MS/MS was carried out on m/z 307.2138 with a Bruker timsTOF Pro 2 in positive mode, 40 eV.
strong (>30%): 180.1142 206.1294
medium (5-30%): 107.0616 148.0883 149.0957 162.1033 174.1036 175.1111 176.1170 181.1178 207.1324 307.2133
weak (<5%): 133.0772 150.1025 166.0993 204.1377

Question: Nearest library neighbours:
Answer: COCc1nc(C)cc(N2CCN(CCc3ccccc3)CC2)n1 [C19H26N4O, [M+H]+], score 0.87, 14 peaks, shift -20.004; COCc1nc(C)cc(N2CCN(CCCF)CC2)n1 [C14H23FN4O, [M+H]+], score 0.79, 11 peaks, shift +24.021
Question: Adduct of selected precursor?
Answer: [M+H]+
Question: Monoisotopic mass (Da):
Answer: 306.2056
Question: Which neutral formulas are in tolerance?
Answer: C14H31N2O3P (-2.3 ppm), C16H26N4O2 (+3.1 ppm), C9H23FN10O (+8.1 ppm); 11 CHNOPSFCl formulas within 10 ppm
Question: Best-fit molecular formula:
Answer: C16H26N4O2
Question: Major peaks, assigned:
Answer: 206.1294 C11H16N3O+; 180.1142 C9H14N3O+; 174.1036 C10H12N3+; 166.0993 C8H12N3O+; 162.1033 C9H12N3+; 148.0883 C8H10N3+; 133.0772 C8H9N2+; 107.0616 C6H7N2+
Question: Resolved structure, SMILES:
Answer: COCc1nc(C)cc(N2CCN(CC(O)C3CC3)CC2)n1
